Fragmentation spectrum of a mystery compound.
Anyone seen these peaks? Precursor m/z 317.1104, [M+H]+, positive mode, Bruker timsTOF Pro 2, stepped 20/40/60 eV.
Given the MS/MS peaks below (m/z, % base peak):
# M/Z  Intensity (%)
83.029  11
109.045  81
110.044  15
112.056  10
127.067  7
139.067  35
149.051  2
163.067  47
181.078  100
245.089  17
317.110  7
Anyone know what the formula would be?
C17H14F2N2O2
What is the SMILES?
O=C1CCN(C(=O)Cc2cccc(F)c2)c2ccc(F)cc2N1
Q: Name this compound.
8-fluoro-5-[2-(3-fluorophenyl)acetyl]-2,3,4,5-tetrahydro-1H-1,5-benzodiazepin-2-one
